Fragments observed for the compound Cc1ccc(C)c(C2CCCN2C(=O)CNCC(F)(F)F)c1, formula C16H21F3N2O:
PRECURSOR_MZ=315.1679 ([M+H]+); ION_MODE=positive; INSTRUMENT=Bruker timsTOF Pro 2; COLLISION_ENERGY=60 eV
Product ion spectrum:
- 91.055/0.27
- 92.031/0.63 <C3H4F2N+>
- 105.071/0.37
- 112.038/0.53 <C3H5F3N+>
- 115.055/0.21
- 116.062/0.11 <C9H8+>
- 117.070/0.16 <C9H9+>
- 119.086/0.39
- 127.055/0.06 <C10H7+>
- 128.063/0.18 <C10H8+>
- 129.071/1.00
- 131.086/0.26 <C10H11+>
- 142.078/0.11 <C11H10+>
- 143.086/0.13 <C11H11+>
- 144.094/0.46
- 159.118/0.11
CCS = 168.2
